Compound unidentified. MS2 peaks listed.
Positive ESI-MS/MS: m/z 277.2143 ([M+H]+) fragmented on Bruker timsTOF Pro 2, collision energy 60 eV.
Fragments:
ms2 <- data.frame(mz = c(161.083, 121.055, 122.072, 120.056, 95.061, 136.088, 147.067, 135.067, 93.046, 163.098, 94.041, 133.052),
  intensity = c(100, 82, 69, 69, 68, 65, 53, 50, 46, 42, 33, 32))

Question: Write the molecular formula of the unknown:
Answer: C14H24N6
Question: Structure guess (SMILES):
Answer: CN1CCN(c2nccnc2N2CCN(C)CC2)CC1
